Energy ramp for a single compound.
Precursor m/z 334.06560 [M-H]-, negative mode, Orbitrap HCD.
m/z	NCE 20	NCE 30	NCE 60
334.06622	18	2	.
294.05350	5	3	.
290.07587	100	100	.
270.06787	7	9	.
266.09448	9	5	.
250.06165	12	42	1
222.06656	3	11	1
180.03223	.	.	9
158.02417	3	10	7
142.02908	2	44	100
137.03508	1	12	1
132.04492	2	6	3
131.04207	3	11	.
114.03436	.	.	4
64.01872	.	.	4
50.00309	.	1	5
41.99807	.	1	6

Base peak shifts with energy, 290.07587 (C14H10F2N3O2-) first, then 142.02908 (C9H4NO-) at the top of the ramp.
MS2 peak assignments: 290.07587 C14H10F2N3O2-; 250.06165 C14H8N3O2-; 222.06656 C13H8N3O-; 158.02417 C9H4NO2-; 142.02908 C9H4NO-; 131.04207 C5H5F2N2-. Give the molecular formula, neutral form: C15H11F2N3O4. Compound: 5-[5-(difluoromethyl)-1-methyl-1H-pyrazole-4-amido]-1-benzofuran-2-carboxylic acid. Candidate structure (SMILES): Cn1ncc(C(=O)Nc2ccc3oc(C(=O)O)cc3c2)c1C(F)F.
